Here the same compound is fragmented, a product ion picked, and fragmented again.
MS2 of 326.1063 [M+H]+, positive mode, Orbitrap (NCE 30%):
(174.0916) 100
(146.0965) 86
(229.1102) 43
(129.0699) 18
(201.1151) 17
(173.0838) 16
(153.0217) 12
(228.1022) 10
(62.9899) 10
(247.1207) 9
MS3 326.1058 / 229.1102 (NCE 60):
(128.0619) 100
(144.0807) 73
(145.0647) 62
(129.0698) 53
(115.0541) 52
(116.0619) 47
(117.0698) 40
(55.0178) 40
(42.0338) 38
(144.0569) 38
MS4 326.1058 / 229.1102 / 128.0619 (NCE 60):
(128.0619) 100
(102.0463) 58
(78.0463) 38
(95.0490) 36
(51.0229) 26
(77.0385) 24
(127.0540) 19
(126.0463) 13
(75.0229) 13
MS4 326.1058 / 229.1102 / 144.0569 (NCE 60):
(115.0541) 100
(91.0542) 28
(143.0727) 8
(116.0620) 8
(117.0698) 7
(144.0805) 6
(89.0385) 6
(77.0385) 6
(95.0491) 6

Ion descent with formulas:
C15H20NO5S+, minus CH5O3S gives C14H15NO2+, minus C4H7NO2 gives C10H8+
C15H20NO5S+, minus CH5O3S gives C14H15NO2+, minus C4H7NO gives C10H8O+
1. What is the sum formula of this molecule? C15H19NO5S
2. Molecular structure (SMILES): CC(C(=O)N1CC(C(=O)O)C(c2ccccc2)C1)S(C)(=O)=O
